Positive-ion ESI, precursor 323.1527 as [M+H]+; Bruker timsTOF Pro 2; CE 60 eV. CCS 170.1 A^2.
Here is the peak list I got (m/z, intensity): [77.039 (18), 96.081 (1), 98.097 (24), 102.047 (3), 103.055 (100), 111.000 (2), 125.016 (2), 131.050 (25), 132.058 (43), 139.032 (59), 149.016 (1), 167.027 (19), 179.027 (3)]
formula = C17H23ClN2O2
smiles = CNCC1CCCN(C(=O)C2COc3ccc(Cl)cc3C2)C1
